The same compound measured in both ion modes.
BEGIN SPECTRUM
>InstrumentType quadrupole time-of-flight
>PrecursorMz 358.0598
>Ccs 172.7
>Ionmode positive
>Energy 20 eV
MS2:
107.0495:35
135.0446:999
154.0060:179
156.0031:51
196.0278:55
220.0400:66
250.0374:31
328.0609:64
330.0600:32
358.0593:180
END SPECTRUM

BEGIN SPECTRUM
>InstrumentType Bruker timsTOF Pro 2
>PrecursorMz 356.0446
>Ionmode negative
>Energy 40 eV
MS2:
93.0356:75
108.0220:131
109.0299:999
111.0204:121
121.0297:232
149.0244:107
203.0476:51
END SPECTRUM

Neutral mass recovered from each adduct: 357.0525 from 358.0598 as [M+H]+; 357.0519 from 356.0446 as [M-H]-.
formula	C17H12ClN3O4
fragments	from the [M+H]+ precursor, 250.0374 C11H9ClN3O2+; 196.0278 C8H7ClN3O+; 135.0446 C8H7O2+; 107.0495 C7H7O+
smiles	O=C(Nc1nonc1-c1ccc(Cl)cc1)C1COc2ccccc2O1
